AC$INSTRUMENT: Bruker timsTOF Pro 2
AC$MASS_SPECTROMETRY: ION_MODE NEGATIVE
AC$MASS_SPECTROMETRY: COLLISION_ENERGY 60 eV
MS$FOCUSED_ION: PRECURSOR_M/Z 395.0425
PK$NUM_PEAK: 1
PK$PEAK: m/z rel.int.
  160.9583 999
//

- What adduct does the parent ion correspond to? [M+HCOO]-
- Formula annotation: C14H12Cl2N6O
- rdbe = 11
- Translate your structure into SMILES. Clc1ccc(OC2CCN(c3ccc4nnnn4n3)C2)cc1Cl
- What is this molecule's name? 3-(3,4-dichlorophenoxy)-1-{[1,2,3,4]tetrazolo[1,5-b]pyridazin-6-yl}pyrrolidine
